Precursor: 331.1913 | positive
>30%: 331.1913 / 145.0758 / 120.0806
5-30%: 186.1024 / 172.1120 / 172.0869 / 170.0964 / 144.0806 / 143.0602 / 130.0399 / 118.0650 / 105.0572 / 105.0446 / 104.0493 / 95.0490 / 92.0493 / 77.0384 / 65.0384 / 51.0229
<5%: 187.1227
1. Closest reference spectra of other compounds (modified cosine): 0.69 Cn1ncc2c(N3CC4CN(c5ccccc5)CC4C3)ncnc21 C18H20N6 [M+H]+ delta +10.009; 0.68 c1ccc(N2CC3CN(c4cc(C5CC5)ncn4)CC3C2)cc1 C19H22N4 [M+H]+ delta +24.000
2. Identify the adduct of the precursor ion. [M+H]+
3. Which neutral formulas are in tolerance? C17H27FO5 (-0.7 ppm), C21H22N4 (-1.3 ppm), C12H28ClFN4O3 (+1.9 ppm), C10H24F2N6O4 (+4.0 ppm), C18H23FN4O (-4.7 ppm); 17 CHNOPSFCl formulas within 5 ppm
4. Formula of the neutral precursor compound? C21H22N4
5. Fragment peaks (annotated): 170.0964 C12H12N+, 145.0758 C9H9N2+, 120.0806 C8H10N+
6. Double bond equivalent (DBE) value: 13
7. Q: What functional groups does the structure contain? aniline nitrogen; benzene ring; pyrrolidine
8. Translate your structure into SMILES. c1cccc2nc(C)c(N3CC4CN(c5ccccc5)CC4C3)nc12
9. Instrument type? Orbitrap ID-X, MSn scans merged into one pseudo-MS2
10. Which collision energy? NCE 20/40/45/60 merged
